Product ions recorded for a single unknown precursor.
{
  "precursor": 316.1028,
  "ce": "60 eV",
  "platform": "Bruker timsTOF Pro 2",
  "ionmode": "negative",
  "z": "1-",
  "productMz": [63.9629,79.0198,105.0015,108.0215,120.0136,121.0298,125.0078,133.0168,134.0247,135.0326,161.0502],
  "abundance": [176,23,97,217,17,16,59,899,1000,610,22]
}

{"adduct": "[M-H]-", "fragments": "108.0215 C6H4O2-, 105.0015 C3H5O2S-, 63.9629 O2S-", "formula": "C14H20FNO4S", "rdbe": "5", "groups": "sulfonamide; benzene ring", "smiles": "S(=O)(=O)(CCCF)NC1CCOc2ccc(OCC)cc21"}
